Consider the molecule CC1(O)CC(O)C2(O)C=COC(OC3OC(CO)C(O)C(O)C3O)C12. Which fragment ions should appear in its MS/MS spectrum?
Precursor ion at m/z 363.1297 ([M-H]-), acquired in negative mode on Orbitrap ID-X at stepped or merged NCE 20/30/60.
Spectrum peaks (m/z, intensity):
+++ [over 30%]: [59.013 [C2H3O2-],71.013 [C3H3O2-],89.024 [C3H5O3-],165.055 [C9H9O3-],179.056 [C6H11O6-],183.066 [C9H11O4-],201.077 [C9H13O5-],363.130 [C15H23O10-]]
++ [5 to 30%]: [97.029 [C5H5O2-],99.008 [C4H3O3-],113.024 [C5H5O3-],157.050 [C7H9O4-]]
